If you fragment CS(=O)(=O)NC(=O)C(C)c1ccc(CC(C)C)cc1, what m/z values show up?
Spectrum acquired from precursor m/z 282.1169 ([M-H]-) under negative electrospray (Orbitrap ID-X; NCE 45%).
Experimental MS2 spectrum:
ABUNDANT (over 30%) at m/z 41.9981 [CNO-], 93.9963 [CH4NO2S-].
LESS ABUNDANT (5 to 30%) at m/z 63.9619 [O2S-], 72.0086, 76.9698 [CHO2S-], 78.9854 [CH3O2S-], 282.1159 [C14H20NO3S-].
